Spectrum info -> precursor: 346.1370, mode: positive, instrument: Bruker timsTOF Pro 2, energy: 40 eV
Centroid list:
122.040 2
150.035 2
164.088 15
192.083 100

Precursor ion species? [M+H]+
Candidate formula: C18H17F2N3O2
Library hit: N-(4-carbamoyl-3-fluorophenyl)-3-fluoro-4-(pyrrolidin-1-yl)benzamide
Predicted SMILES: NC(=O)c1ccc(NC(=O)c2ccc(N3CCCC3)c(F)c2)cc1F
